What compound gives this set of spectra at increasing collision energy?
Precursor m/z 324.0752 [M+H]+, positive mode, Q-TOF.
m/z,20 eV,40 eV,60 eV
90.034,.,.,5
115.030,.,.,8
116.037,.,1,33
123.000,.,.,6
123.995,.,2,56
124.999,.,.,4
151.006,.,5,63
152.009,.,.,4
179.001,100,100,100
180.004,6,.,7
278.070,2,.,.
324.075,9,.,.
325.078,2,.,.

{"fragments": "179.001 C8H4ClN2O+; 151.006 C7H4ClN2+; 116.037 C7H4N2+", "formula": "C14H14ClN3O4", "smiles": "CC1CN(C(=O)c2cnn3cccc(Cl)c23)CC(C(=O)O)O1"}
